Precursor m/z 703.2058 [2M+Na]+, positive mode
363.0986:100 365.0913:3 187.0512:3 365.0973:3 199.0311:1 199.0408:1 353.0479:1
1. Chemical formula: C15H20N2O5S
2. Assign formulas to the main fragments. 363.0986 C15H20N2NaO5S+, 187.0512 C5H12N2NaO2S+
3. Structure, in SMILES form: CS(=O)(=O)NC1CCN(C(=O)CCc2ccccc2C(=O)O)C1
4. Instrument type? Bruker timsTOF Pro 2
5. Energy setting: 20/40/60 eV combined
6. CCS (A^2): 241.0
